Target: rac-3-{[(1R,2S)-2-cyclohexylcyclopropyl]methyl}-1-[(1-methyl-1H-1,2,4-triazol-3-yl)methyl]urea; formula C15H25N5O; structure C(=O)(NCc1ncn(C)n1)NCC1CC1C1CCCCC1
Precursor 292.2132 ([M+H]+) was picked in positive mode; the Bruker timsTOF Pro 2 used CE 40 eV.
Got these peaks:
| m/z | rel. int. |
|---|---|
| 81.071 | 4 |
| 95.086 | 6 |
| 96.056 | 100 |
| 113.083 | 25 |
| 139.062 | 3 |
